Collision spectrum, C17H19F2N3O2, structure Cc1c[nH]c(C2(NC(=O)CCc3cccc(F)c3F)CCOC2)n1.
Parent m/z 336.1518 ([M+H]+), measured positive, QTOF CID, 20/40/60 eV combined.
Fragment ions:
 Product m/z          int
    151.0874          100
    336.1523           81
    123.0791           51
    141.0517            9
    121.0764            8
    109.0766            8
     95.0608            8
    122.0840            7
Ion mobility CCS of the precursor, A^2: 170.4
